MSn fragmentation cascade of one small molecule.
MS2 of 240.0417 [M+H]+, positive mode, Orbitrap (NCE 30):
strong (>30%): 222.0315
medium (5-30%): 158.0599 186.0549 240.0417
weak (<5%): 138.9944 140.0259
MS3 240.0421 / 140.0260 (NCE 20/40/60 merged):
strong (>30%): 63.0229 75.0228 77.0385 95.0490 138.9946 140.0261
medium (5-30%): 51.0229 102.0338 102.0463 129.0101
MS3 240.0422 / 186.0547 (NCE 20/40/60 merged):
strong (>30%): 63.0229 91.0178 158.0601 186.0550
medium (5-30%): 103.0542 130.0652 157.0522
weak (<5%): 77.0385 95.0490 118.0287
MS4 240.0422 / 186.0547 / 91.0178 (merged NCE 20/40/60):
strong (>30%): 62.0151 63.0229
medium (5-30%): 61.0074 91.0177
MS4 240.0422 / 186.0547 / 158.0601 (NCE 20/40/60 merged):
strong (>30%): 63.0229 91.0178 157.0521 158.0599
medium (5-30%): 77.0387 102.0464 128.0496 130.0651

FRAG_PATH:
C11H11ClNO3+, minus C4H4O3 gives C7H7ClN+
C11H11ClNO3+, minus ClH3O gives C11H8NO2+, minus C5H5NO gives C6H3O+
C11H11ClNO3+, minus ClH3O gives C11H8NO2+, minus CO gives C10H8NO+
Write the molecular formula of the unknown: C11H10ClNO3. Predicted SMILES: O=C(O)c1ccc(Cl)c(N2CCCC2=O)c1.
